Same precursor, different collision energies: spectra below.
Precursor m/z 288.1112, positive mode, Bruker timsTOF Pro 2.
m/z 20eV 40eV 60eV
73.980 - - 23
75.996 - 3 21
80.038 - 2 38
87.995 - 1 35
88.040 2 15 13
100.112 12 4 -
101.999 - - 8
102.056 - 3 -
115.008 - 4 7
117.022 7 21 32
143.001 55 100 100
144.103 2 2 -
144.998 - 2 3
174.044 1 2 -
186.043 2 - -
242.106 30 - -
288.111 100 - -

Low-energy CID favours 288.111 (C12H19ClN3O3+), whereas high-energy CID favours 143.001 (C5H4ClN2O+).
Question: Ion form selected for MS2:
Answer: [M+H]+
Question: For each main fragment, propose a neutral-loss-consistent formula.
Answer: 242.106 C11H17ClN3O+, 143.001 C5H4ClN2O+, 117.022 C4H6ClN2+, 100.112 C6H14N+, 88.040 C3H6NO2+, 80.038 C4H4N2+
Question: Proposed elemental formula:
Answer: C12H18ClN3O3
Question: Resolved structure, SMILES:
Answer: CN(C(=O)c1c(Cl)cnn1C)C(CC(C)C)C(=O)O
